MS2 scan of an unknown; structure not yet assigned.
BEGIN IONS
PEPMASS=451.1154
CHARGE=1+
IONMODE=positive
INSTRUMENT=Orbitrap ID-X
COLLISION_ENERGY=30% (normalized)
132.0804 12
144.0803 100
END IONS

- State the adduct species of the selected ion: [M+H]+
- Neutral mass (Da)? 450.1083
- Elemental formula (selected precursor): C21H24FN2O4S2+
- Peak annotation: 144.0803 C10H10N+, 132.0804 C9H10N+
- What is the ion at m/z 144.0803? C10H10N+
- Which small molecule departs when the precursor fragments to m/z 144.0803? C11H14FNO4S2
- What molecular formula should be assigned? C21H23FN2O4S2
- How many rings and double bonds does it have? 11
- Detected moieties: sulfone, secondary amine, benzene ring, indole, aryl fluoride
- Putative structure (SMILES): Cc1cc(S(=O)(=O)C2CS(=O)(=O)CC2NCCc2c[nH]c3ccccc23)ccc1F
